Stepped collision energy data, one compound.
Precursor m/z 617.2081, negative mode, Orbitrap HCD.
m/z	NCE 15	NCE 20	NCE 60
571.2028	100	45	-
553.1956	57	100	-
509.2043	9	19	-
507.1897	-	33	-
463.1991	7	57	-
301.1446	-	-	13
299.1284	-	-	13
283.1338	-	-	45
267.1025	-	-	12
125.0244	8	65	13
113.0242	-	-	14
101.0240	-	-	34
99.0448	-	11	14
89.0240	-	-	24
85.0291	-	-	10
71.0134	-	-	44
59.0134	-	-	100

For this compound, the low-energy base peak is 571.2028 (C26H35O14-) and the high-energy base peak is 59.0134 (C2H3O2-).
{"adduct": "[M+HCOO]-", "fragments": "571.2028 C26H35O14-; 553.1956 C26H33O13-; 509.2043 C25H33O11-; 507.1897 C25H31O11-; 463.1991 C24H31O9-; 301.1446 C18H21O4-; 299.1284 C18H19O4-; 283.1338 C18H19O3-", "formula": "C26H36O14", "class": "Lipids and lipid-like molecules / Prenol lipids", "smiles": "C=C1C(O)C2(O)OCC34C(CC5C(C)=CC(OC6OC(CO)C(O)C(O)C6O)C(O)C5(C)C23)OC(=O)C(O)C14O", "name": "Eurycomanol 2-O-"}
